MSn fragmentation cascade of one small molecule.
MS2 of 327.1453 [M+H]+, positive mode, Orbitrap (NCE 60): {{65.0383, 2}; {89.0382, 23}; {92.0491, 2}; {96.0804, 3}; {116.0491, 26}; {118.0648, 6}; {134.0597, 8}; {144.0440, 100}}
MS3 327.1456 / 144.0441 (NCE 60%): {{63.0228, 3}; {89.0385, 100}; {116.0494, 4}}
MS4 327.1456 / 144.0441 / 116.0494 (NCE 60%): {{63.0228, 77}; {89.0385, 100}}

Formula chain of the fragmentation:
C17H19N4O3+, minus C8H13N3O2 gives C9H6NO+, minus CO gives C8H6N+
Which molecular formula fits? C17H18N4O3. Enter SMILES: O=C1NC(=O)C2(CCCCC2NC(=O)c2cc3ccccc3[nH]2)N1.
